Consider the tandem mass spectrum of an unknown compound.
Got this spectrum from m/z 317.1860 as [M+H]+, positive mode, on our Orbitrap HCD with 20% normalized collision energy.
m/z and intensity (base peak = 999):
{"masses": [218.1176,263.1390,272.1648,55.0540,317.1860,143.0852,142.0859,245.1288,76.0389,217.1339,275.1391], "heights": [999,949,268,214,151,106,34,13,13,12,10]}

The [M+H]+ assignment implies a neutral mass of 317.1860 - 1.0073 = 316.1787 Da.
Candidate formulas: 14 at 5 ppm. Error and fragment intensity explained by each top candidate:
C18H24N2O3 +0.1 ppm, 100%
C9H26FN6O3P -0.3 ppm, 99%
C8H22F2N8O3 +1.4 ppm, 99%
C11H24N8OS -2.1 ppm, 94%
C13H25ClN6O +2.8 ppm, 94%
Top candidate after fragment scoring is C18H24N2O3 at +0.1 ppm with RDBE 8.
Fragment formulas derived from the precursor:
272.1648 C17H22NO2+, loss of formamide (or NH3 + CO) (CH3NO)
263.1390 C14H19N2O3+, loss of C4H6
218.1176 C13H16NO2+, loss of C5H9NO
143.0852 C11H11+, loss of C7H14N2O3
142.0859 C7H12NO2+, loss of C11H13NO
55.0540 C4H7+, loss of C14H18N2O3
Best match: NC(=O)C1(c2ccccc2)CCN(C(=O)COCC2CC2)CC1 [C18H24N2O3]
